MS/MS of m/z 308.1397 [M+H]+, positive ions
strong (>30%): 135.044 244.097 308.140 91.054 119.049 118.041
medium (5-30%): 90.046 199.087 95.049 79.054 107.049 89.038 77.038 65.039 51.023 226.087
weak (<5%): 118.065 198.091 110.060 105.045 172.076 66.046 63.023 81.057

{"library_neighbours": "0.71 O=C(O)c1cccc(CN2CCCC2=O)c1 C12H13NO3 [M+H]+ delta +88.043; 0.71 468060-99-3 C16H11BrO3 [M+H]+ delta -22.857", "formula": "C18H17N3O2", "fragments": "135.044 C8H7O2+, 119.049 C8H7O+, 118.041 C8H6O+, 91.054 C7H7+, 90.046 C7H6+", "diagnostic_ions": "91.054 = benzyl/tropylium, 77.038 = phenyl", "groups": "amide, nitrile, benzene ring, pyridine", "smiles": "Cc1ccc(OCc2cccc(C(=O)N3CC(C#N)C3)c2)cn1", "instrument": "Orbitrap ID-X, MSn scans merged into one pseudo-MS2", "collision_energy": "NCE 20/30/40/60 merged"}
